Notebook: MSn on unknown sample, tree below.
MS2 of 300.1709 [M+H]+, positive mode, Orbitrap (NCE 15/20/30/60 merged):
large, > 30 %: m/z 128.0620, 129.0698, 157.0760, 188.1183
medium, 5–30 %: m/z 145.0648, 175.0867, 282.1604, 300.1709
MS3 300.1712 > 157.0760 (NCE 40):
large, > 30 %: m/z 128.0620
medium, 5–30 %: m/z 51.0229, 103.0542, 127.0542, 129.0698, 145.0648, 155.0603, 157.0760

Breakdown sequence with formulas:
C17H22N3O2+ -(C7H13NO2)-> C10H9N2+
- Identify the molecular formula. C17H21N3O2
- Annotated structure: C1CCC(O)(C(=O)N(C)Cc2cc(-c3ccccc3)n[nH]2)C1
